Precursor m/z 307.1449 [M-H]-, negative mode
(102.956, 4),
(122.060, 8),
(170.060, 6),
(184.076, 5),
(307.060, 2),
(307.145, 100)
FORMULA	C19H20N2O2
FRAGMENTS	170.060 C11H8NO-, 122.060 C7H8NO-
RDBE	11
SMILES	COc1ccc(C)cc1NC(=O)CCc1cccc2[nH]ccc12
NAME	3-(1H-INDOL-4-YL)-N-(2-METHOXY-5-METHYLPHENYL)PROPANAMIDE
INSTRUMENT	Orbitrap ID-X
COLLISION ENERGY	NCE 20
